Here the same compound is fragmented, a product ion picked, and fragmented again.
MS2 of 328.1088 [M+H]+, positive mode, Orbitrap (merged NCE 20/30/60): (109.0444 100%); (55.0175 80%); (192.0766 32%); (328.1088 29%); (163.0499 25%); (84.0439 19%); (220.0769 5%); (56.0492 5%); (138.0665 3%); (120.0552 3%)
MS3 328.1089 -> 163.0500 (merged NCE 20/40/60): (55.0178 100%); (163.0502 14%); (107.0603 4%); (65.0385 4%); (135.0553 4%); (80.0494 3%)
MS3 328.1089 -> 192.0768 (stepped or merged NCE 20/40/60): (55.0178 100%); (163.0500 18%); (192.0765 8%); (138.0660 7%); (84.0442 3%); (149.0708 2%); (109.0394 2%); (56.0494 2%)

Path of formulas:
C17H15FN3O3+ -(C9H8FNO)-> C8H7N2O2+
C17H15FN3O3+ -(C8H5FO)-> C9H10N3O2+
- Write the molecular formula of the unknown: C17H14FN3O3
- Resolved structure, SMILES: c1cc(F)ccc1CC(=O)N1CC(c2nc(-c3ccco3)no2)C1
